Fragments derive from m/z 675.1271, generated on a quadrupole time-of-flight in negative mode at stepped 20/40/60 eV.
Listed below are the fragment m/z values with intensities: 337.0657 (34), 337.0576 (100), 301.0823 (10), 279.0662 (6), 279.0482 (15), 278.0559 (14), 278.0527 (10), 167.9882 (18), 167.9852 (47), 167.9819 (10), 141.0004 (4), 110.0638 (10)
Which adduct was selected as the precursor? [2M-H]-. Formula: C15H15ClN2O5. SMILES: c1(OCC(=O)O)ccc(NC(=O)C2(C#N)CCOCC2)cc1Cl. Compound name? 2-[2-chloro-4-(4-cyanooxane-4-amido)phenoxy]acetic acid.
